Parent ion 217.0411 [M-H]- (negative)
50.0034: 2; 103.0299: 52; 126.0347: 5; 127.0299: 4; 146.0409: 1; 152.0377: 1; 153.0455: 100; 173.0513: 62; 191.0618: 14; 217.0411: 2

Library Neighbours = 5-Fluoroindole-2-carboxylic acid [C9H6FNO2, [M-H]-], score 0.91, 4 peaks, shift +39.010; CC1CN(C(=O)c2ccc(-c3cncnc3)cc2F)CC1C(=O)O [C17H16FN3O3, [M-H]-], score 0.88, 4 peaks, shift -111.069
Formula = C11H7FN2O2
Fragments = 173.0513 C10H6FN2-, 153.0455 C10H5N2-
Groups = carboxylic acid, benzene ring, pyrimidine, aryl fluoride
Smiles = O=C(O)c1ccc(-c2cncnc2)cc1F
Instrument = Orbitrap ID-X, MSn scans merged into one pseudo-MS2
Collision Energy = merged NCE 15/20/40/60
